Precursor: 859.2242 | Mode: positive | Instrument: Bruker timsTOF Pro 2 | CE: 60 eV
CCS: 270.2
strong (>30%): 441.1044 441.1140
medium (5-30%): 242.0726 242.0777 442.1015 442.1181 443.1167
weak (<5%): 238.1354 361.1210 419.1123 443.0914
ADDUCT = [2M+Na]+
FORMULA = C21H20F2N2O3S
SMILES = O=C(CCc1c(-c2ccc(F)cc2)[nH]c2ccc(F)cc12)NC1CCS(=O)(=O)C1
NAME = N-(1,1-dioxo-1lambda6-thiolan-3-yl)-3-[5-fluoro-2-(4-fluorophenyl)-1H-indol-3-yl]propanamide
